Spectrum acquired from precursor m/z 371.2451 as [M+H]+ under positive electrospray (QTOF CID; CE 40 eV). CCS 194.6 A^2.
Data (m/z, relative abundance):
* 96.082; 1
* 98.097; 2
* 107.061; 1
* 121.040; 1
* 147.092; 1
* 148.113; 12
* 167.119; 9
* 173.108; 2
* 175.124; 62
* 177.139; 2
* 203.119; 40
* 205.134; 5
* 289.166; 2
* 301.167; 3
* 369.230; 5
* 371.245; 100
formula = C21H30N4O2
name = 2-methyl-8-[2-(3-methylpiperidin-1-yl)pyridine-4-carbonyl]-2,8-diazaspiro[4.5]decan-1-one
smiles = CC1CCCN(c2cc(C(=O)N3CCC4(CCN(C)C4=O)CC3)ccn2)C1
